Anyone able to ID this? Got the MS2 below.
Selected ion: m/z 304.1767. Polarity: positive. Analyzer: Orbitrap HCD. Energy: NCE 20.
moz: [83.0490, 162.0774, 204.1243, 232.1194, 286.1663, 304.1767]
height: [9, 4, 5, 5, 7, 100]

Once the [M+H]+ adduct is accounted for, M = 304.1767 - 1.0073 = 303.1694 Da.
Got 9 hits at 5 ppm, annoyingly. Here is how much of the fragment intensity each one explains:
C15H21N5O2 -0.3 ppm, 100%
C15H29NOS2 +1.2 ppm, 72%
C10H21F4N5O +4.0 ppm, 42%
C14H25NO6 +4.1 ppm, 53%
C12H22FN5O3 -4.1 ppm, 53%
m/z 204.1243 fits C10H14N5+ from C15H21N5O2 but has no sub-formula in C15H29NOS2.
Since C15H21N5O2 explains more fragment intensity than any rival, it was chosen (-0.3 ppm, RDBE 8).
Fragment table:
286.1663 C15H20N5O+, loss of water (H2O)
232.1194 C11H14N5O+, loss of C4H8O
204.1243 C10H14N5+, loss of C5H8O2
162.0774 C7H8N5+, loss of C8H14O2
83.0490 C5H7O+, loss of C10H15N5O
Substructure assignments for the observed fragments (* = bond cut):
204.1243 *N(CC(*)(C)C)c1ncnc2c1cnn2C
83.0490 *CC1(*)CCOC1
Note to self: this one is C1(C)(C)CN(c2ncnc3c2cnn3C)CC2(CCOC2)O1, C15H21N5O2.
A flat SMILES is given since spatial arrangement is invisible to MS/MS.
